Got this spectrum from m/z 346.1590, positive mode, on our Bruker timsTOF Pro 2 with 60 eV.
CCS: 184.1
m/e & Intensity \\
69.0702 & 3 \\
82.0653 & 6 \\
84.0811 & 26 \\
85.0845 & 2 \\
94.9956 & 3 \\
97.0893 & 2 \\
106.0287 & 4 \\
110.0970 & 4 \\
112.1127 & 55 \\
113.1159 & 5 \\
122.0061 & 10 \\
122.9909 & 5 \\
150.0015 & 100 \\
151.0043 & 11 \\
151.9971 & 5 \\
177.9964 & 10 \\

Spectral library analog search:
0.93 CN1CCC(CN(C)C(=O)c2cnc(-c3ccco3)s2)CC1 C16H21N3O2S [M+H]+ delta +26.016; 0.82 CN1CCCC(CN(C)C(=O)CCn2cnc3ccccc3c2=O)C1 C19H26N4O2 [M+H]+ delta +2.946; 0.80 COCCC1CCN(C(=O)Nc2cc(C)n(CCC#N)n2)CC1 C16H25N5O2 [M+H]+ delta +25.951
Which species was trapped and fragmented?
[M+H]+
What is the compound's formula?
C18H23N3O2S
List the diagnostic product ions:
84.0811 = tetrahydropyridinium (piperidine type)
Degrees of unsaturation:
9
Candidate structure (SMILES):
CCN1CCC(N(C(=O)c2cnc(-c3ccco3)s2)C2CC2)CC1
